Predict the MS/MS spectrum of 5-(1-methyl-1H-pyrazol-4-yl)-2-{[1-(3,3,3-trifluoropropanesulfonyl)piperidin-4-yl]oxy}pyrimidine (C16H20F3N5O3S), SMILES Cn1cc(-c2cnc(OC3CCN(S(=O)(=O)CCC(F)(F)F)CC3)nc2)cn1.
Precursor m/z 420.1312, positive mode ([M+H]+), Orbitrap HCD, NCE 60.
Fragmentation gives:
56.049 63 C3H6N+
77.019 67 C3H3F2+
83.072 93 C5H9N+
84.080 675 C5H10N+
107.060 52 C6H7N2+
134.071 68
150.066 74
177.077 999 C8H9N4O+
